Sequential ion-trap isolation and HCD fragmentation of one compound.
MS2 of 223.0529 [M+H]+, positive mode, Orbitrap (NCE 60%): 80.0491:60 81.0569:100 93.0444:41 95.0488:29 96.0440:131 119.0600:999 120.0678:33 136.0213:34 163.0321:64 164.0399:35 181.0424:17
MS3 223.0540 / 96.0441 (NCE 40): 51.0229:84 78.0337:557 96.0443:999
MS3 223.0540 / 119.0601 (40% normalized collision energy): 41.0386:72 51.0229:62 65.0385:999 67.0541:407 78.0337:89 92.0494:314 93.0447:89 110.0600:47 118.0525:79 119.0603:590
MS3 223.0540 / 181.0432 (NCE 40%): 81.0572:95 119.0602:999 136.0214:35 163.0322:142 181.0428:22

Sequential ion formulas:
C10H11N2O2S+, minus C2H2O gives C8H9N2OS+
Formula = C10H10N2O2S
Smiles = Cc1cc(C)c2c(N)c(C(=O)O)sc2n1
